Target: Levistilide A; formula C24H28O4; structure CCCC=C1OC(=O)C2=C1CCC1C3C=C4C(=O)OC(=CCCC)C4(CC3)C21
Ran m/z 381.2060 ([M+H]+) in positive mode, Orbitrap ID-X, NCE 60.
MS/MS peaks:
{(191.1069 91) <C12H15O2+>, (149.0597 93) <C9H9O2+>, (145.1011 40) <C11H13+>, (135.0439 100) <C8H7O2+>, (105.0696 34) <C8H9+>, (91.0540 56) <C7H7+>, (79.0540 74) <C6H7+>, (57.0697 59) <C4H9+>}
